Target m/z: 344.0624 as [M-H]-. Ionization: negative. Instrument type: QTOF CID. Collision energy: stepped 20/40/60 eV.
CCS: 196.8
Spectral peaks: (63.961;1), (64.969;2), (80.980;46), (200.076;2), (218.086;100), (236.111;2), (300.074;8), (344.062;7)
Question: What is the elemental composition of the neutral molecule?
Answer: C14H19NO5S2
Question: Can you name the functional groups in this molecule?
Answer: carboxylic acid, sulfonamide, thiophene
Question: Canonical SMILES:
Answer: O=C(O)c1csc(S(=O)(=O)NC(C2CC2)C2CCCCO2)c1
Question: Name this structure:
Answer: 5-{[cyclopropyl(oxan-2-yl)methyl]sulfamoyl}thiophene-3-carboxylic acid
